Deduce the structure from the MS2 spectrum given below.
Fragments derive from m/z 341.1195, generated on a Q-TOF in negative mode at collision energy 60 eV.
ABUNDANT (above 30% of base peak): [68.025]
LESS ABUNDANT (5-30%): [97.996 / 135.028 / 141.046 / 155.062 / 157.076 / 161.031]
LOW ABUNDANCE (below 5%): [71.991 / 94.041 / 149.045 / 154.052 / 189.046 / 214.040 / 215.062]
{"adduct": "[M-H]-", "fragments": "161.031 C9H7NS-; 97.996 C3H2N2S-; 68.025 C2H2N3-", "formula": "C16H18N6OS", "rdbe": "11", "groups": "urea; benzene ring; thiazole", "name": "1-[5-(2-methylphenyl)-1,3-thiazol-2-yl]-3-[1-(1H-1,2,4-triazol-1-yl)propan-2-yl]urea", "smiles": "Cc1ccccc1-c1cnc(NC(=O)NC(C)Cn2cncn2)s1"}
